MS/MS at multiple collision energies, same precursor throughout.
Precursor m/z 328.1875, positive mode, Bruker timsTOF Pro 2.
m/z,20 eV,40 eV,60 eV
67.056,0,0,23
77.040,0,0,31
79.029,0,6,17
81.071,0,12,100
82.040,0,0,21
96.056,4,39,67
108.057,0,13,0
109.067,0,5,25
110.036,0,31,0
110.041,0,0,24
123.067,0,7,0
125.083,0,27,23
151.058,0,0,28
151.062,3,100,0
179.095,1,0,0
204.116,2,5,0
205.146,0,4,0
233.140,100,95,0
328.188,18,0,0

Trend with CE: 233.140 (C12H17N4O+) dominant early, 81.071 (C6H9+) dominant late.
Adduct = [M+H]+
Fragments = 233.140 C12H17N4O+; 151.062 C6H7N4O+; 125.083 C5H9N4+; 109.067 C7H9O+; 108.057 C5H6N3+; 96.056 C4H6N3+; 82.040 C3H4N3+; 81.071 C6H9+
Formula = C16H21N7O
Name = N-[(1r,4r)-4-{5H,6H,7H,8H-[1,2,4]triazolo[1,5-a]pyrazine-7-carbonyl}cyclohexyl]pyrimidin-2-amine
Smiles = O=C(C1CCC(Nc2ncccn2)CC1)N1CCn2ncnc2C1
